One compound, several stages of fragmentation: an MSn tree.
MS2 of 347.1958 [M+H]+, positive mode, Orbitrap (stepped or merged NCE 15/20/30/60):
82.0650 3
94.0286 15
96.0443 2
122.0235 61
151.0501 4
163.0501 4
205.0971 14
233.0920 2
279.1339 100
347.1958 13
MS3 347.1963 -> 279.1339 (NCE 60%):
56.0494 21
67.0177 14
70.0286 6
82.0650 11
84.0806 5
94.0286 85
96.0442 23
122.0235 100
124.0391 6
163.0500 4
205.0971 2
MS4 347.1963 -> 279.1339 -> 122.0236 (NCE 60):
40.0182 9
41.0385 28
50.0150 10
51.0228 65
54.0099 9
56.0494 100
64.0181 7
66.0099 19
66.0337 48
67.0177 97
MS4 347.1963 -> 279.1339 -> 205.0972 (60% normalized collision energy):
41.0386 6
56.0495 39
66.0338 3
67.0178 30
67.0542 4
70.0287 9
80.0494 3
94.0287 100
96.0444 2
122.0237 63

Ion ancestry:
C19H27N2O4+ -(C5H8)-> C14H19N2O4+ -(C8H15NO2)-> C6H4NO2+
C19H27N2O4+ -(C5H8)-> C14H19N2O4+ -(C3H6O2)-> C11H13N2O2+
Provide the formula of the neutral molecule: C19H26N2O4. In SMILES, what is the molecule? CCOC(=O)C1CCN(C(=O)c2ccnc(OC3CCCC3)c2)CC1.
